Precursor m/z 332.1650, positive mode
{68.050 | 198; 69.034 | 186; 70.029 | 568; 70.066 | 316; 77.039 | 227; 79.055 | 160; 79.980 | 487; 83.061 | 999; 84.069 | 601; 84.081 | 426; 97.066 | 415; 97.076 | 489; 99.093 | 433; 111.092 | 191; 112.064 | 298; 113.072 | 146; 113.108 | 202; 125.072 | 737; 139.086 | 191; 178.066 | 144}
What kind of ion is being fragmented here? [M+H]+
Possible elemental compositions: C12H19F2N7O2 (+2.7 ppm), C14H25N3O4S (+3.5 ppm), C15H26FN3S2 (+7.6 ppm), C20H20F3N (+8.9 ppm), C13H28F2NO2PS (+9.3 ppm); 43 CHNOPSFCl formulas within 10 ppm
Molecular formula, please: C14H25N3O4S
Determine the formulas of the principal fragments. 125.072 C6H9N2O+, 99.093 C5H11N2+, 97.076 C5H9N2+, 84.081 C5H10N+, 84.069 C4H8N2+, 83.061 C4H7N2+, 79.980 H2NO2S+, 70.029 C3H4NO+
Annotation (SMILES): C=C(C)C1OCCC1C(=O)N1CCN(CCS(N)(=O)=O)CC1
Q: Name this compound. rac-2-{4-[(2R,3S)-2-(prop-1-en-2-yl)oxolane-3-carbonyl]piperazin-1-yl}ethane-1-sulfonamide
Instrument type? Bruker timsTOF Pro 2
CE: 60 eV
Collision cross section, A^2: 181.9
